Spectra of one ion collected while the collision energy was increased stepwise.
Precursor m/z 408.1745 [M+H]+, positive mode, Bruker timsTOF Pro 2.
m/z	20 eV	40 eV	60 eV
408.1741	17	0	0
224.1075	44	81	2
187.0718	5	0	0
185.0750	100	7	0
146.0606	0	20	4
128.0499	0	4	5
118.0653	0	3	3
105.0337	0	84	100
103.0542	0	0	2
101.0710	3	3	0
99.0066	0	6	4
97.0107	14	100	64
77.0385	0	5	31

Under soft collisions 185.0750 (C8H13N2OS+) leads; under hard collisions 105.0337 (C7H5O+) leads.
{"fragments": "224.1075 C15H14NO+; 185.0750 C8H13N2OS+; 146.0606 C9H8NO+; 105.0337 C7H5O+; 97.0107 C5H5S+; 77.0385 C6H5+", "formula": "C23H25N3O2S", "smiles": "CC(c1cccc(NC(=O)c2ccccc2)c1)N(C)CC(=O)NCc1cccs1"}
